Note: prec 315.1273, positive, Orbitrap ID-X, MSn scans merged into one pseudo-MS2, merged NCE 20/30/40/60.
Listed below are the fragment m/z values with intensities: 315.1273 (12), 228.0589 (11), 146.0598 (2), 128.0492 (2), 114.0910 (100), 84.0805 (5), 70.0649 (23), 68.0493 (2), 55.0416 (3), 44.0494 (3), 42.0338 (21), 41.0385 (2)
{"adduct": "[M+H]+", "formula": "C16H18N4OS", "smiles": "c1ccc2c(c1)ccc1nnc(SCCN3CCOCC3)n12"}
